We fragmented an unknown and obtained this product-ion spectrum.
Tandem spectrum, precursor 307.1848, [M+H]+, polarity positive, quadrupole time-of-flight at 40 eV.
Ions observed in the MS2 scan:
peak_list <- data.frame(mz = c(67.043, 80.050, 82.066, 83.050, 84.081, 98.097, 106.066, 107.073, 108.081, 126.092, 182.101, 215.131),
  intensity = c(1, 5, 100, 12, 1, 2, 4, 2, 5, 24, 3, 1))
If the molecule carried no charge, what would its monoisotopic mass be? 306.1766. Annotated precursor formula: C17H27N2OS+. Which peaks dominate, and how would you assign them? 182.101 C10H16NS+; 126.092 C7H12NO+; 108.081 C7H10N+; 106.066 C7H8N+; 83.050 C5H7O+; 82.066 C5H8N+; 80.050 C5H6N+. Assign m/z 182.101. C10H16NS+. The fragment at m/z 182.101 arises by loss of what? C7H11NO. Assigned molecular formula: C17H26N2OS. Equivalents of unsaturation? 6. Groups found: amide, secondary amine, thioether, benzene ring, piperidine. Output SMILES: CC(C)SCc1cccc(NC(=O)CC2CCNCC2)c1.
